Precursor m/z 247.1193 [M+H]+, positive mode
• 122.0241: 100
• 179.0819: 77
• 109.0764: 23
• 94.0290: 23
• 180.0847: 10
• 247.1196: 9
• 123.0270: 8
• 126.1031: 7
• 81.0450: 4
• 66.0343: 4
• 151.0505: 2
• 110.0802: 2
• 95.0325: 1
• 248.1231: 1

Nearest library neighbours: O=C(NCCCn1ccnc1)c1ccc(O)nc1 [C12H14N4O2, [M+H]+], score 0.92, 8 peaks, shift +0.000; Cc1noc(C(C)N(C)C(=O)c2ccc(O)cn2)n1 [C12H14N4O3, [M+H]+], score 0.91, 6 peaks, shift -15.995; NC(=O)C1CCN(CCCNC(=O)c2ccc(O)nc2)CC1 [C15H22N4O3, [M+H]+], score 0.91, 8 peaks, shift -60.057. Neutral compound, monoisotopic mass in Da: 246.1117. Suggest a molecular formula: C12H14N4O2. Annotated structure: O=C(NCCCn1cccn1)c1ccc(O)nc1. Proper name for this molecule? 6-hydroxy-N-[3-(1H-pyrazol-1-yl)propyl]pyridine-3-carboxamide. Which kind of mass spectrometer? Bruker timsTOF Pro 2. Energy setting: stepped 20/40/60 eV. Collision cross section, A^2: 155.2.
